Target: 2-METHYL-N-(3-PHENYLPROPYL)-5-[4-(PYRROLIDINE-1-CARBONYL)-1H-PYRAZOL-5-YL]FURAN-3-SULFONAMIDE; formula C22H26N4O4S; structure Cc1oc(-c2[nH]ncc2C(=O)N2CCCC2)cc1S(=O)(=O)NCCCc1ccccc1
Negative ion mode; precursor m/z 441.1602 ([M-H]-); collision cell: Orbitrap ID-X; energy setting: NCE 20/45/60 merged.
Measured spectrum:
441.160 100
242.093 82
63.962 67
64.970 55
198.059 48
172.027 25
202.098 25
244.109 17
335.188 9
164.082 7
214.098 7
200.081 5
174.067 4
